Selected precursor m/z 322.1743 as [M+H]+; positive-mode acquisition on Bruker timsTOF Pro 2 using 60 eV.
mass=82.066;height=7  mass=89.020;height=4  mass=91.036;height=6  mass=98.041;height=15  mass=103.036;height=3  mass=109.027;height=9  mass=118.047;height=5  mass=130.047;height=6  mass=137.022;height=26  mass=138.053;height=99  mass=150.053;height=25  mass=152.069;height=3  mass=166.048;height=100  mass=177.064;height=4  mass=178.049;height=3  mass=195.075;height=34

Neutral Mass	321.1664
Formula	C14H22F3N3O2
Fragments	195.075 C7H10F3N2O+; 166.048 C6H7F3NO+; 150.053 C6H7F3N+; 138.053 C5H7F3N+; 137.022 C5H4F3O+
Smiles	NC(=O)C1CN(CCC(=O)NC2CCCC2)CC1C(F)(F)F
